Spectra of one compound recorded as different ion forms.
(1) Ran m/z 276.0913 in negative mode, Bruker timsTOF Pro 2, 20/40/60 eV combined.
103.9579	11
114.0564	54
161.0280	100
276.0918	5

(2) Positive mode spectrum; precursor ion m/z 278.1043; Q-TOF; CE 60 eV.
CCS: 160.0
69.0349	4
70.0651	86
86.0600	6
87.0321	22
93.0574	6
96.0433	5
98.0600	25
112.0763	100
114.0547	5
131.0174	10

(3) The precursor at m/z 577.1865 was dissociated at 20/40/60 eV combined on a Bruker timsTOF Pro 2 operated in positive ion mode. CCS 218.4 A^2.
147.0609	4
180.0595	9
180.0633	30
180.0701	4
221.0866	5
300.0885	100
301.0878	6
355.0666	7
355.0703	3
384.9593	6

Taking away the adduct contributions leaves 277.0986 from 276.0913 as [M-H]-; 277.0970 from 278.1043 as [M+H]+; 277.0986 from 577.1865 as [2M+Na]+.
FORMULA	C11H19NO5S
FRAGMENTS	from the [M+H]+ precursor, 131.0174 C5H7O2S+, 112.0763 C6H10NO+, 98.0600 C5H8NO+, 87.0321 C3H5NO2+, 70.0651 C4H8N+
SMILES	CC(C)(C)S(=O)(=O)CC(=O)N1CCC(C(=O)O)C1
